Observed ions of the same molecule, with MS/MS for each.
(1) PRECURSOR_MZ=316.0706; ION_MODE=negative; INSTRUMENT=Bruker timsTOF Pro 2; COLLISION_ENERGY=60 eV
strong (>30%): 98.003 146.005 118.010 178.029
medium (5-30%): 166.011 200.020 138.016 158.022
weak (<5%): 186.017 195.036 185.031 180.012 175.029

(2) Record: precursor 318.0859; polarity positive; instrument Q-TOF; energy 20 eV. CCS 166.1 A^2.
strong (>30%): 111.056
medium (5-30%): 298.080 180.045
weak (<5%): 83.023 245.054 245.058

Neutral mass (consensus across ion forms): 317.0779 from 316.0706 as [M-H]-; 317.0786 from 318.0859 as [M+H]+
formula	C13H11F4N3O2
fragments	from the [M-H]- precursor, 178.029 C7H4F4N-; 166.011 C8H2F2NO-; 146.005 C8HFNO-; 138.016 C7H2F2N-; 118.010 C7HFN-
smiles	CN(CCC#N)C(=O)C(=O)Nc1cc(C(F)(F)F)ccc1F
